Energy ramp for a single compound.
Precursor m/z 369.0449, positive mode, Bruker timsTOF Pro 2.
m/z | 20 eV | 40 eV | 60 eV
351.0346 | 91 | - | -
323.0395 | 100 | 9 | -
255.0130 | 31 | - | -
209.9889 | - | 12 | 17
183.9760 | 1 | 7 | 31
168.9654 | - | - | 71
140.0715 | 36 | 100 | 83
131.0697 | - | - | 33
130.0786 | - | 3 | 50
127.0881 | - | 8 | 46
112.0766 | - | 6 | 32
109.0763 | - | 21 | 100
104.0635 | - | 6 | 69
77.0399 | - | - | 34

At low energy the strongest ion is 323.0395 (C14H16BrN2O2+), but at high energy 109.0763 (C6H9N2+) outgrows it.
1. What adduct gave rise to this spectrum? [M+H]+
2. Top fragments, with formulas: 351.0346 C15H16BrN2O3+, 323.0395 C14H16BrN2O2+, 255.0130 C10H12BrN2O+, 183.9760 C7H7BrN+, 168.9654 C7H6Br+, 140.0715 C7H10NO2+, 127.0881 C6H11N2O+, 112.0766 C6H10NO+
3. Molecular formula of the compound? C15H17BrN2O4
4. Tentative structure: O=C(O)CCCC(=O)N1CCNC(=O)C1c1ccc(Br)cc1
